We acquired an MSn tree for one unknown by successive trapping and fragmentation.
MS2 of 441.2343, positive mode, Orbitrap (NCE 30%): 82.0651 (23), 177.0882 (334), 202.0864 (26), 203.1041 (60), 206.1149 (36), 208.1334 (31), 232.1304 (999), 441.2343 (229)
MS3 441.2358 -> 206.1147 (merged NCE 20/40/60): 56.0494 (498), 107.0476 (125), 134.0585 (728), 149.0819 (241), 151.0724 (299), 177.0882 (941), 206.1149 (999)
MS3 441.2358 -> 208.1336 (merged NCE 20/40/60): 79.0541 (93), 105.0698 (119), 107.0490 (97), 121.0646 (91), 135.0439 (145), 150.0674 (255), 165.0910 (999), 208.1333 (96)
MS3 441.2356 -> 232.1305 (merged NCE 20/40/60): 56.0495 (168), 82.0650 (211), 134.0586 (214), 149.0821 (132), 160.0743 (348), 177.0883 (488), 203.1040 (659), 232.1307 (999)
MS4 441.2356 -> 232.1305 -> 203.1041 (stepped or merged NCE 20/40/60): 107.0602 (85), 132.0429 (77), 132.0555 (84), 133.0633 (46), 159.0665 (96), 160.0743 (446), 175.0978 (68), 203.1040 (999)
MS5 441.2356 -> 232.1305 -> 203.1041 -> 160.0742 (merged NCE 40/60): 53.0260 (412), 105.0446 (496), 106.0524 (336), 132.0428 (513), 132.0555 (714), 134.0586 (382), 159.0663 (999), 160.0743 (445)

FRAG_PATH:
C21H29N8O3+ -(C13H17NO3)-> C8H12N7+
C21H29N8O3+ -(C11H15NO3)-> C10H14N7+ -(CH3N)-> C9H11N6+ -(CH3N2)-> C8H8N4+
Which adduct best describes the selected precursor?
[M+H]+
What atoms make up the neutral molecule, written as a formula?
C21H28N8O3
Annotated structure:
COc1ccc(CCNC(=O)CN2CCN(c3ncnc4c3nnn4C)CC2)cc1OC
